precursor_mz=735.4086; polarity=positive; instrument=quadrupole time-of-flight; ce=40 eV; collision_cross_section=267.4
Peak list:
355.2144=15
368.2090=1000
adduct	[2M+H]+
formula	C20H25N5O2
fragments	368.2090 C20H26N5O2+
